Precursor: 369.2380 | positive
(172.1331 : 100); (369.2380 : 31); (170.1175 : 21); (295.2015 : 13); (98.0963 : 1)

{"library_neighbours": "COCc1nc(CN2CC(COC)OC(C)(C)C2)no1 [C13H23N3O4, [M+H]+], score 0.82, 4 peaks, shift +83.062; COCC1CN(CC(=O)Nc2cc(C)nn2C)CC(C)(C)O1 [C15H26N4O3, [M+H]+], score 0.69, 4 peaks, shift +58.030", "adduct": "[M+H]+", "formula": "C19H32N2O5", "rdbe": "5", "class": "Organic acids and derivatives > Carboxylic acids and derivatives > Amino acids, peptides, and analogues", "smiles": "CCCC(NC(C)C(=O)N1C(C(=O)O)CC2CCCCC21)C(=O)OCC", "name": "Perindopril", "instrument": "Orbitrap ID-X", "collision_energy": "20% (normalized)"}
